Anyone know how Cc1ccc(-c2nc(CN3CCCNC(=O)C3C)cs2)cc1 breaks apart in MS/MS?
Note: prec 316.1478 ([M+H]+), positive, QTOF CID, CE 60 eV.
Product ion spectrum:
70.995 [184]
91.055 [81] [C7H7+]
118.066 [1000]
128.063 [39]
144.082 [20]
161.042 [59]
188.053 [268] [C11H10NS+]
